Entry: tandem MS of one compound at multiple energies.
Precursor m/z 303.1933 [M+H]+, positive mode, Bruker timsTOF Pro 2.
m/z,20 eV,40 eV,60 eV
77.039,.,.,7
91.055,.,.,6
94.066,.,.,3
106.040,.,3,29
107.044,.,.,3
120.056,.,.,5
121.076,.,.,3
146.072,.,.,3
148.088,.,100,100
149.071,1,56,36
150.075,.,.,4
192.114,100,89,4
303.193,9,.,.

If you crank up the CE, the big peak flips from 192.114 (C10H14N3O+) to 148.088 (C8H10N3+).
Formula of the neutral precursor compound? C15H22N6O
Top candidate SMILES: CC(C)c1nncn1CCNC(=O)c1[nH]nc2c1CCCC2
